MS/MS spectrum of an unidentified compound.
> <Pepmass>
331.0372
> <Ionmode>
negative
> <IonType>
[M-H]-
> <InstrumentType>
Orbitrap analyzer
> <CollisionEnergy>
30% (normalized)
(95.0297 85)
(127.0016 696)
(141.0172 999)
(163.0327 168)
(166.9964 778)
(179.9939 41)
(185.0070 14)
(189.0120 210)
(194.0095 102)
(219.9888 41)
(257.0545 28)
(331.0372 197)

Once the [M-H]- adduct is accounted for, M = 331.0372 + 1.0073 = 332.0445 Da.
For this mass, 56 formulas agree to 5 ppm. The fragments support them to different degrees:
C14H15F2O3PS -0.8 ppm, 100%
C8H15ClFN4O5P -2.4 ppm, 99%
C16H13FN2OS2 -2.6 ppm, 100%
C8H12ClF3N6OS +3.3 ppm, 100%
No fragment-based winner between C16H13FN2OS2 and C14H15F2O3PS; C16H13FN2OS2 is assigned (-2.6 ppm, RDBE 11).
Fragment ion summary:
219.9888 C10H6NOS2-, loss of C6H6FN
189.0120 C9H5N2OS-, loss of C7H7FS
163.0327 C8H7N2S-, loss of C8H5FOS
141.0172 C7H6FS-, loss of C9H6N2OS
127.0016 C6H4FS-, loss of C10H8N2OS
95.0297 C6H4F-, loss of C10H8N2OS2
The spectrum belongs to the C16H13FN2OS2 compound Cc1nc2cc(NC(=O)CSc3ccc(F)cc3)ccc2s1.
